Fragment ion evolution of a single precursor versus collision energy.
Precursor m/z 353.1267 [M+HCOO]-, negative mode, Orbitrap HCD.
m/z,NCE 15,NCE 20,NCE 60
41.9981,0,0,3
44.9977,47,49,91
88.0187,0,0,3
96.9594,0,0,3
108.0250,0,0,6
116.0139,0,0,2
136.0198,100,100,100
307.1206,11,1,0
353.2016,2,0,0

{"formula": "C14H17FN4O3", "smiles": "NCC1CN(C(=O)NCc2noc3ccc(F)cc23)CCO1"}
